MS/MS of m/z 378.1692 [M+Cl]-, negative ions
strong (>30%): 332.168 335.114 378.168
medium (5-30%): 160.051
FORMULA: C18H25N5O2
FRAGMENTS: 160.051 C8H6N3O-
SMILES: c1ccc(-c2noc(C)n2)cc1NC(=O)NCCC1CCN(C)CC1
INSTRUMENT: Orbitrap ID-X
COLLISION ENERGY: stepped or merged NCE 15/20/60
